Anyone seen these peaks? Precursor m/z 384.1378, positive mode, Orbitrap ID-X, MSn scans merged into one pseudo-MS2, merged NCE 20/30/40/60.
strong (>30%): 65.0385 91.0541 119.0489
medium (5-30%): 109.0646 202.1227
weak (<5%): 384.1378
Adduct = [M+H]+
Neutral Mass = 383.1304
Candidate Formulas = C20H21N3O3S (+0.4 ppm), C11H25Cl2F2N5O3 (+0.7 ppm), C15H21F4N3O2S (+3.8 ppm); 60 CHNOPSFCl formulas within 5 ppm
Formula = C20H21N3O3S
Fragments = 202.1227 C13H16NO+; 119.0489 C8H7O+; 91.0541 C7H7+; 65.0385 C5H5+
Groups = amide, sulfonamide, benzene ring, piperidine
Smiles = Cc1ccc(C(=O)N2CCC(N=C3NS(=O)(=O)c4ccccc43)CC2)cc1
